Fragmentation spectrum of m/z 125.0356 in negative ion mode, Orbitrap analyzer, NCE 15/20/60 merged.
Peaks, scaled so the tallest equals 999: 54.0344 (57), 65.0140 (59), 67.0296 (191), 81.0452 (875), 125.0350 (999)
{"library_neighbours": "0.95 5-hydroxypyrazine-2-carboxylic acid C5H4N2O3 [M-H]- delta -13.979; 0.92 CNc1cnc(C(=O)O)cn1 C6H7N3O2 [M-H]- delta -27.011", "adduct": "[M-H]-", "formula": "C5H6N2O2", "smiles": "O=C(O)Cn1cccn1", "name": "2-(1H-Pyrazol-1-Yl)Acetic Acid"}
